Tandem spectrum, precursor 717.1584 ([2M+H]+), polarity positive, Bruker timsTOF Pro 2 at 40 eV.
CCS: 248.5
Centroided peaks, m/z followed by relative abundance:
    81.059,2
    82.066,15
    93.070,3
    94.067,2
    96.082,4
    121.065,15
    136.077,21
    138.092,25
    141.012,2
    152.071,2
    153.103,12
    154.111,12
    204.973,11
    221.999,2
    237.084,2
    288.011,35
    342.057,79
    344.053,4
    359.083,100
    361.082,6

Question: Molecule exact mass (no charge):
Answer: 358.0754
Question: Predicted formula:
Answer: C15H19ClN2O4S
Question: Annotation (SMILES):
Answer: COc1ccc(Cl)c(S(=O)(=O)NC2CCC(=O)NC2C2CC2)c1
Question: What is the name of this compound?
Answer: 2-chloro-N-(2-cyclopropyl-6-oxopiperidin-3-yl)-5-methoxybenzene-1-sulfonamide
